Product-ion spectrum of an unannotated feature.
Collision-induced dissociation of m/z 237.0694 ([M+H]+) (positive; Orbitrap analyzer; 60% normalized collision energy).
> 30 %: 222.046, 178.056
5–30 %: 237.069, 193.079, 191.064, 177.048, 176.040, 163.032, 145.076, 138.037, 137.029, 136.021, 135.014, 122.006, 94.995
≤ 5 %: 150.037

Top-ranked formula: C11H12N2O2S
Annotation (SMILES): CCc1nc(C)c2c(C)c(C(=O)O)sc2n1
